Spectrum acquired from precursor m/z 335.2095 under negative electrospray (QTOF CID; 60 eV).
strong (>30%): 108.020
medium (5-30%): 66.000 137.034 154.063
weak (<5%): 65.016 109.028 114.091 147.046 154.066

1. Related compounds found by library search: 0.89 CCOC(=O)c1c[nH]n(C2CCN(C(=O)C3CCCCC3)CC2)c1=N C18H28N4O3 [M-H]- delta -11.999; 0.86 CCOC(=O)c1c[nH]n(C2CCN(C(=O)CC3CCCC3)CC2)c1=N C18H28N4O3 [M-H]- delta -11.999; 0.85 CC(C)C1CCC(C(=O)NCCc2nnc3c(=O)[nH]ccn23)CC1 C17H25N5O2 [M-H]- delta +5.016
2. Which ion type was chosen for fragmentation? [M-H]-
3. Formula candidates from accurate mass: C17H28N4O3 (+1.9 ppm), C17H36O2S2 (+3.3 ppm), C12H29ClN8O (+4.4 ppm), C15H27F3N4O (+9.2 ppm); 19 CHNOPSFCl formulas within 10 ppm
4. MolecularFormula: C17H28N4O3
5. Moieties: ester, amide, piperidine, pyrazole
6. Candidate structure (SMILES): CCOC(=O)c1cnn(C2CCN(C(=O)CCC(C)C)CC2)c1N
7. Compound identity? ethyl 5-amino-1-[1-(4-methylpentanoyl)piperidin-4-yl]-1H-pyrazole-4-carboxylate
